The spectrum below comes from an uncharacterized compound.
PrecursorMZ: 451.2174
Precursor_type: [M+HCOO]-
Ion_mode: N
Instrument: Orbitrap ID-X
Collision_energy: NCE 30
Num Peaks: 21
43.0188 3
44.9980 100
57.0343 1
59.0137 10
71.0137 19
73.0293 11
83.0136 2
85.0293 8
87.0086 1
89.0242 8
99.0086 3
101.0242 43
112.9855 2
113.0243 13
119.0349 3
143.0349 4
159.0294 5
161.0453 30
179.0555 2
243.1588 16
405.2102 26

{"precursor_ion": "C20H35O11-", "diagnostic_ions": "113.0243 = hexuronic-acid or hexose ring fragment; 59.0137 = acetate or sugar cross-ring ion", "formula": "C19H34O9", "smiles": "C1(OC2OC(CO)C(O)C(O)C2O)CC(C)(C)C(O)(C=CC(C)O)C(C)C1O"}
